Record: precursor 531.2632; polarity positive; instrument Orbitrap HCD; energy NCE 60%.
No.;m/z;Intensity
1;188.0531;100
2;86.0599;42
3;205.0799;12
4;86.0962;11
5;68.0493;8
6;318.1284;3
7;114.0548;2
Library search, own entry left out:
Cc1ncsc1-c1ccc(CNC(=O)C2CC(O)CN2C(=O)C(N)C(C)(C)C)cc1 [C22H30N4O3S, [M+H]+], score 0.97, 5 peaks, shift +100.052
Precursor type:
[M+H]+
Q: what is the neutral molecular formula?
C27H38N4O5S
Can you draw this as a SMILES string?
Cc1ncsc1-c1ccc(CNC(=O)C2CC(O)CN2C(=O)C(NC(=O)OC(C)(C)C)C(C)(C)C)cc1
Which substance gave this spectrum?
(S,R,S)-AHPC-Boc
